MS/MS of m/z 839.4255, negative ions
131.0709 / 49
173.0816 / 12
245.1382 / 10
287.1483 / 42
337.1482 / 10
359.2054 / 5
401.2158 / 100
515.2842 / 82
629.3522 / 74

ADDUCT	[M+HCOO]-
NEUTRAL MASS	794.4300
FORMULA	C38H66O17
GROUPS	ester; alcohol
SMILES	CCC(C)C(OC(C)=O)C(=O)OC(C(=O)OC(C(=O)OC(C(=O)OC(C(=O)OCC(O)C(O)C(O)C(O)CO)C(C)CC)C(C)CC)C(C)CC)C(C)CC
INSTRUMENT	Orbitrap ID-X
COLLISION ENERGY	NCE 15
